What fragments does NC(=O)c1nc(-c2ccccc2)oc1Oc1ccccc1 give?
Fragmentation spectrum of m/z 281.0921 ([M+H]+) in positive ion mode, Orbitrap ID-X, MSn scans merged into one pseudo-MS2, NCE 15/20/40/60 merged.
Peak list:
205.061  100 "C10H9N2O3+", 105.033  85, 187.050  69 "C10H7N2O2+", 264.065  60 "C16H10NO3+", 116.049  50 "C8H6N+", 188.034  44 "C10H6NO3+", 131.060  33
